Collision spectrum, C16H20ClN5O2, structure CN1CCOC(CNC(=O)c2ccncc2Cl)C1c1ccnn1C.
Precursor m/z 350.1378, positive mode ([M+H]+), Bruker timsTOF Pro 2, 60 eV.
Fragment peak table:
* 95.0619 -> 150
* 107.0629 -> 168
* 109.0763 -> 152
* 111.9946 -> 147
* 112.0766 -> 999
* 125.0722 -> 890
* 139.9881 -> 301
Collision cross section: 199.5
